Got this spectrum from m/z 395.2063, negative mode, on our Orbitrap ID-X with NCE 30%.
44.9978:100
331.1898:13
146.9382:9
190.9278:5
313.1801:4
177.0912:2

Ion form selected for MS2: [M+HCOO]-. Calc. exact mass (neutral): 350.2093. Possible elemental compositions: C21H31FOS (+0.4 ppm), C14H31N4O4P (-0.6 ppm), C20H30O5 (-3.5 ppm), C24H30S (+3.6 ppm), C16H26N6O3 (+4.2 ppm); 12 CHNOPSFCl formulas within 5 ppm. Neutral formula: C20H30O5. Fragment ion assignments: 331.1898 C20H27O4-; 313.1801 C20H25O3-. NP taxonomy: Terpenoids > Diterpenoids. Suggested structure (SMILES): C=C1C(=O)C23C(O)CC4C(C)(C)CCC(O)C4(CO)C2CCC1C3O. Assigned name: kamebakaurin. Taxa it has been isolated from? Isodon umbrosus, Isodon excisus, Isodon rubescens, Isodon henryi and 4 more.
